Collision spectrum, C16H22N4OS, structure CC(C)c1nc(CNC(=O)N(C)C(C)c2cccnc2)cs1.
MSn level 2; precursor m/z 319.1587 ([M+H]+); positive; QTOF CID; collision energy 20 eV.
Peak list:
30-100%	106.0655 [C7H8N+], 137.1078 [C8H13N2+], 140.0533 [C7H10NS+], 157.0800 [C7H13N2S+], 183.0594 [C8H11N2OS+]
5-30%	108.0811 [C7H10N+], 214.1013 [C9H16N3OS+], 319.1593 [C16H23N4OS+]
Collision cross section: 174.4
